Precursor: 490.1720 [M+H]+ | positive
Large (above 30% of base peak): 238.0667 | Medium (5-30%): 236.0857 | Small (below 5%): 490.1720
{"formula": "C26H24FN5O2S", "precursor_ion": "C26H25FN5O2S+", "rdbe": "17", "groups": "amide, tertiary amine, benzene ring, indole, piperazine, thiazole, aryl fluoride", "smiles": "O=C(c1ccc2c(ccn2-c2ccc(F)cc2)c1)N1CC(N2CCN(C(=O)c3nccs3)CC2)C1", "instrument": "Orbitrap ID-X", "collision_energy": "20% (normalized)"}
